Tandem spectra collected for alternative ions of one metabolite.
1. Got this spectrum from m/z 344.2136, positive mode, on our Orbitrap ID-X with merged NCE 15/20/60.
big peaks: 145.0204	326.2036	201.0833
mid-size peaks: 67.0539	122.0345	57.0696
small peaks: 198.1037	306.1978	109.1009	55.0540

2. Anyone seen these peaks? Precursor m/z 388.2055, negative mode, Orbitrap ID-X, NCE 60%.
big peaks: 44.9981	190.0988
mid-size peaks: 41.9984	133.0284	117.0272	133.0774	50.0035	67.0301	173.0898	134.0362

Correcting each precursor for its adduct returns 343.2063 from 344.2136 as [M+H]+, 343.2073 from 388.2055 as [M+HCOO]-.
formula	C17H27F2N3O2
fragments	from the [M+H]+ precursor, 326.2036 C17H26F2N3O+, 201.0833 C9H11F2N2O+, 145.0204 C5H3F2N2O+, 67.0539 C5H7+, 57.0696 C4H9+
smiles	CC(C)Cn1ncc(C(=O)NCC2(O)CCCCCC2)c1C(F)F
